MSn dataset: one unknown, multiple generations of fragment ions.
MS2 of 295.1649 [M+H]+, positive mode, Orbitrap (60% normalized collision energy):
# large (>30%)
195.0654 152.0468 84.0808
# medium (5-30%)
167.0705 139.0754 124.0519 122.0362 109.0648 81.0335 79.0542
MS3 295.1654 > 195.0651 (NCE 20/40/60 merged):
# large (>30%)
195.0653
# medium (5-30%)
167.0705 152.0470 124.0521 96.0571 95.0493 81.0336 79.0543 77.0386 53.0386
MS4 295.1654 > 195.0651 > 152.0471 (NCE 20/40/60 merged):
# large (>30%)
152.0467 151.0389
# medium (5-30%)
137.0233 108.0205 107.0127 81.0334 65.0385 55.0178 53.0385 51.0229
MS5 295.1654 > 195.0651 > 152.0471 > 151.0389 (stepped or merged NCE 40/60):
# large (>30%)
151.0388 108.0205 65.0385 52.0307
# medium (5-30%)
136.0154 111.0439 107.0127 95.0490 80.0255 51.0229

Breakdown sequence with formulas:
C15H23N2O4+ -(C5H12N2)-> C10H11O4+ -(C2H3O)-> C8H8O3+ -(H)-> C8H7O3+
{"formula": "C15H22N2O4", "name": "troxipide", "smiles": "COc1cc(C(=O)NC2CCCNC2)cc(OC)c1OC"}
